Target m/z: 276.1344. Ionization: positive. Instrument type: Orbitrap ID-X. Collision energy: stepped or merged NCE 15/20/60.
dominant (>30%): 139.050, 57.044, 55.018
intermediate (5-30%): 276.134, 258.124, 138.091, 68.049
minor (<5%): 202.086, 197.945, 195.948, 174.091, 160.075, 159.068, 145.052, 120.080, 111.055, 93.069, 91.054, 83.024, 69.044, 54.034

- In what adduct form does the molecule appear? [M+H]+
- exact_mass_neutral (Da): 275.1270
- Candidate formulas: C14H17N3O3 (+0.5 ppm), C12H19F2N3S (+1.3 ppm), C11H21ClF3NO (+2.7 ppm), C9H20F3N3OS (-2.9 ppm), C8H18N7O2P (+4.2 ppm); 9 CHNOPSFCl formulas within 5 ppm
- Molecular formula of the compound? C14H17N3O3
- MS2 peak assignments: 258.124 C14H16N3O2+; 139.050 C6H7N2O2+; 138.091 C8H12NO+; 57.044 C2H5N2+; 55.018 C3H3O+
- Annotated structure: c1c(CC)ccc(O)c1NC(=O)CCc1nc(C)no1
